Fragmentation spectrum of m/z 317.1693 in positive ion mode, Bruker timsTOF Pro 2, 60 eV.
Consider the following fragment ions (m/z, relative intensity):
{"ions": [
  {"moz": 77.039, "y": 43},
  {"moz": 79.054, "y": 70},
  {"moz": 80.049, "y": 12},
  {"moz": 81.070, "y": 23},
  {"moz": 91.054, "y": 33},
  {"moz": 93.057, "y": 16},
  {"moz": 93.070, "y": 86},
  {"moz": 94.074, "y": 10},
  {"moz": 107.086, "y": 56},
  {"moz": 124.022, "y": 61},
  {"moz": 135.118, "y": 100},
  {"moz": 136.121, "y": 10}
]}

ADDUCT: [M+H]+
CANDIDATE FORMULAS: C18H24N2OS (+3.4 ppm), C12H24ClF3N4 (-6.8 ppm), C13H24F4N2S (+7.6 ppm), C15H20N6O2 (-8.7 ppm); 35 CHNOPSFCl formulas within 10 ppm
FORMULA: C18H24N2OS
PRECURSOR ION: C18H25N2OS+
FRAGMENTS: 135.118 C10H15+, 124.022 C6H6NS+, 107.086 C8H11+, 93.070 C7H9+, 93.057 C6H7N+, 81.070 C6H9+, 79.054 C6H7+, 77.039 C6H5+
SMILES: O=C(CSCc1cccnc1)NC12CC3CC(CC(C3)C1)C2
